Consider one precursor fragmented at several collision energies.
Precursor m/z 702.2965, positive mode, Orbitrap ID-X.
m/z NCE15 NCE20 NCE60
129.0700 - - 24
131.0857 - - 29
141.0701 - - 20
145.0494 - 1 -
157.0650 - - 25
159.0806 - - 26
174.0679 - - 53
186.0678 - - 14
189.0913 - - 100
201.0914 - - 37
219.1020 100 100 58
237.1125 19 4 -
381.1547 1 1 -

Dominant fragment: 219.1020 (C13H15O3+) at low energy, 189.0913 (C12H13O2+) at high energy.
{"adduct": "[M+NH4]+", "formula": "C32H44O16", "class": "Lignans, neolignans and related compounds / Lignan glycosides", "np_class": "Shikimates and Phenylpropanoids / Lignans", "name": "Clemastanin B", "smiles": "COc1cc(CC2COC(c3ccc(OC4OC(CO)C(O)C(O)C4O)c(OC)c3)C2CO)ccc1OC1OC(CO)C(O)C(O)C1O"}
